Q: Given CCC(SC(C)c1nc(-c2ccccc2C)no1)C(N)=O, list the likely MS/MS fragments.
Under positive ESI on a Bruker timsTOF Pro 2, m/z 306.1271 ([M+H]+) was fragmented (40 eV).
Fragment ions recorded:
• 173.108=101
• 159.093=62 [C10H11N2+]
• 146.064=125 [C6H12NOS+]
• 133.077=339 [C8H9N2+]
• 129.038=37 [C6H9OS+]
• 118.066=45
• 116.051=312
• 106.066=87
• 101.043=999 [C5H9S+]
• 99.027=26 [C5H7S+]
• 91.055=58 [C7H7+]
• 67.054=29
